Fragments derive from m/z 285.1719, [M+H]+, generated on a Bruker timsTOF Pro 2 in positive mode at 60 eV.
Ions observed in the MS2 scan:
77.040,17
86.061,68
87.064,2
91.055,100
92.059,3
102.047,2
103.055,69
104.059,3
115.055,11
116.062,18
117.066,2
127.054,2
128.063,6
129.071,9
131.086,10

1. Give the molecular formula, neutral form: C16H20N4O
2. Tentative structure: O=C(CCCn1cncn1)NC1(c2ccccc2)CCC1
